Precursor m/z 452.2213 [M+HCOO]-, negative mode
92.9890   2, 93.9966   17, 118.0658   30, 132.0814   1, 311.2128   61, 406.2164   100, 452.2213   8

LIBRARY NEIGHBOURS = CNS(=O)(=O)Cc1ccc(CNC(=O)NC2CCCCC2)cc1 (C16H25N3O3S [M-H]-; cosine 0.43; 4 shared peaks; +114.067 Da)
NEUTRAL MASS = 407.2243
FORMULA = C21H33N3O3S
PRECURSOR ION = C22H34N3O5S-
RDBE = 7
SMILES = CNS(=O)(=O)Cc1ccc(CNC(=O)NC2CCC3(CCCCC3)CC2)cc1
INSTRUMENT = Bruker timsTOF Pro 2
COLLISION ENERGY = stepped 20/40/60 eV
CCS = 207.9
